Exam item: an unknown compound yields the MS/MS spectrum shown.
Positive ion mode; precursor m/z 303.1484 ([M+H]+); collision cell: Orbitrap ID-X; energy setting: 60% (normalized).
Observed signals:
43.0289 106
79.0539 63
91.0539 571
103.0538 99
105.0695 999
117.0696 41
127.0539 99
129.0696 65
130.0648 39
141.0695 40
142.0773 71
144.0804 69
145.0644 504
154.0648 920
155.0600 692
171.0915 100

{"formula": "C20H18N2O", "smiles": "O=C(CCc1ccccc1)NN=Cc1cccc2ccccc12"}
